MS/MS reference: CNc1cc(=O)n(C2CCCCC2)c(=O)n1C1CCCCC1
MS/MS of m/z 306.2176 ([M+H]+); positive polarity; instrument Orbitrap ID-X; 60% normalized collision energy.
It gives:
55.0540   9 = C4H7+, 82.0284   45, 83.0850   4 = C6H11+, 99.0549   39, 125.0341   6 = C5H5N2O2+, 142.0607   100 = C5H8N3O2+
